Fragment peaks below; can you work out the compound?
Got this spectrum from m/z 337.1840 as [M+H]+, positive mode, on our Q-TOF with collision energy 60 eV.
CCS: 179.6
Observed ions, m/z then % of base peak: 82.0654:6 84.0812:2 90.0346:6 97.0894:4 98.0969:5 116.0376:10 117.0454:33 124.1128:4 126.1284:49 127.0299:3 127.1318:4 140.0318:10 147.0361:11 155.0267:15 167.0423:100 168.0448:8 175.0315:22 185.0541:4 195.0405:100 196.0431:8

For [M+H]+ the neutral molecule weighs 337.1840 - 1.0073 = 336.1767.
Against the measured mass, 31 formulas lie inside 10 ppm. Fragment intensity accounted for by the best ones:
C17H22F2N4O +1.7 ppm, 65%
C11H24N6O6 +2.9 ppm, 42%
C10H25N8O3P -5.9 ppm, 48%
C12H25FN6O2S +7.0 ppm, 50%
Fragments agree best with C17H22F2N4O, which has 8 rings plus double bonds and a +1.7 ppm error.
What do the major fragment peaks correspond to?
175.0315 C9H4FN2O+, loss of C8H19FN2
167.0423 C8H5F2N2+, loss of C9H18N2O
126.1284 C8H16N+, loss of C9H7F2N3O
98.0969 C6H12N+, loss of C11H11F2N3O
82.0654 C5H8N+, loss of C12H15F2N3O
The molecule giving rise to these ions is CCN1CCC(CNC(=O)c2cccc3[nH]c(C(F)F)nc23)CC1 (C17H22F2N4O).
